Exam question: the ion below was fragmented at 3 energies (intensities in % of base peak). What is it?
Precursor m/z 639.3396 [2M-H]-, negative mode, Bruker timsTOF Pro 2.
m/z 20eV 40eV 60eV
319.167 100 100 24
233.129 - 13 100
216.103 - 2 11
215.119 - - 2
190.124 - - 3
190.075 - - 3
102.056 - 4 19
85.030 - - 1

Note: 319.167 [C17H23N2O4-] is the top peak at low CE, replaced by 233.129 [C13H17N2O2-] once the energy is high.
Formula	C17H24N2O4
Smiles	Cc1cccc(C(=O)NC(C(=O)NCC(C)C(=O)O)C(C)C)c1
